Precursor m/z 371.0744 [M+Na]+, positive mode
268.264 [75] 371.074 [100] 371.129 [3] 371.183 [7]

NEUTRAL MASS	348.0845
FORMULA	C17H16O8
PRECURSOR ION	C17H16NaO8+
INSTRUMENT	Orbitrap ID-X
COLLISION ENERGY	NCE 20
